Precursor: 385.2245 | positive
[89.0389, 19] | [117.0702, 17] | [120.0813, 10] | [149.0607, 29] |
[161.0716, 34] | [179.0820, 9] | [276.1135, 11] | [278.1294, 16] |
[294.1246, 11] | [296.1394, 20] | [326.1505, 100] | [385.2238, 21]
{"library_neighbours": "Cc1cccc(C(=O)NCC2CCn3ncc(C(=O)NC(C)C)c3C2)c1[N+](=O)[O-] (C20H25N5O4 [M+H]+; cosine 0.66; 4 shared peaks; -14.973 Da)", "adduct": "[M+H]+", "formula": "C21H28N4O3", "groups": "amide, methoxy, benzene ring, pyrazole", "smiles": "n1cc(C(=O)NC(C)C)c2n1CCC(CNC(=O)c1ccc(COC)cc1)C2", "instrument": "Bruker timsTOF Pro 2", "collision_energy": "stepped 20/40/60 eV", "ccs": "197.9"}
